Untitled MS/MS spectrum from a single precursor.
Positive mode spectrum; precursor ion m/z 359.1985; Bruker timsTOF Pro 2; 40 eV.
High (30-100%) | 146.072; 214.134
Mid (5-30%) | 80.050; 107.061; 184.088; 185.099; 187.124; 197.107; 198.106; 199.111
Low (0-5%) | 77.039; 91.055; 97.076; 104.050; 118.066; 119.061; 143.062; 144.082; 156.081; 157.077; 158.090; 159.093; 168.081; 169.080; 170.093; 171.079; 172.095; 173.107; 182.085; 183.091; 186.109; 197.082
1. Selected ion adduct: [M+H]+
2. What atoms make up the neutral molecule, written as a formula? C21H22N6
3. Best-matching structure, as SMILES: CCc1c(NCc2nncn2-c2ccccc2)cnn1-c1ccccc1C
4. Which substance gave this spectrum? 5-ethyl-1-(2-methylphenyl)-N-[(4-phenyl-4H-1,2,4-triazol-3-yl)methyl]-1H-pyrazol-4-amine
